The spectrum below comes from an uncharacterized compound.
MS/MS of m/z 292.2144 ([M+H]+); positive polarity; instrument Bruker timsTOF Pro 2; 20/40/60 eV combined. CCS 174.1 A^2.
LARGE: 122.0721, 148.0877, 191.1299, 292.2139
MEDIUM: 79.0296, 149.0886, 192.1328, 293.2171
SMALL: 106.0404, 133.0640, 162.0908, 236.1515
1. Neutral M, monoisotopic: 291.2059
2. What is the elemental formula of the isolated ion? C15H26N5O+
3. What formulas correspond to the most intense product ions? 191.1299 C10H15N4+; 148.0877 C8H10N3+; 122.0721 C6H8N3+; 79.0296 C4H3N2+
4. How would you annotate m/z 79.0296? C4H3N2+
5. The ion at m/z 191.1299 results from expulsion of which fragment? C5H11NO
6. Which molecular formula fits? C15H25N5O
7. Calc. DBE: 6
8. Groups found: amide, tertiary amine, aniline nitrogen, piperazine, pyrimidine
9. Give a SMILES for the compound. CC(C(=O)NC(C)(C)C)N1CCN(c2ncccn2)CC1
10. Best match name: N-tert-butyl-2-[4-(pyrimidin-2-yl)piperazin-1-yl]propanamide
